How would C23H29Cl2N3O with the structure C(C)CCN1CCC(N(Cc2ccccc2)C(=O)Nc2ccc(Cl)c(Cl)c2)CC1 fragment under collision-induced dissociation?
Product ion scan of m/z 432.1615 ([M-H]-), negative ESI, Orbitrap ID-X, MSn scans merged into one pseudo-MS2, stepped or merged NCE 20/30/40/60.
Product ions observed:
mz,intensity
41.9982,241
144.9616,143
149.9751,53
159.9726,218
185.9517,100
432.1600,999
